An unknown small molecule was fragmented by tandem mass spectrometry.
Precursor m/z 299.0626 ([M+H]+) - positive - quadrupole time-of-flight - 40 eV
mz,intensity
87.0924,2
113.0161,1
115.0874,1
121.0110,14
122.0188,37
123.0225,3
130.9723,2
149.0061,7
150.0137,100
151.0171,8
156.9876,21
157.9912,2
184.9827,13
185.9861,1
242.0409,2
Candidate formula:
C13H15ClN2O2S
functional_groups:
amide, lactam, thiophene, aryl chloride
What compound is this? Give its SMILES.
O=C1CN(C(=O)C2CC2c2ccc(Cl)s2)CCCN1
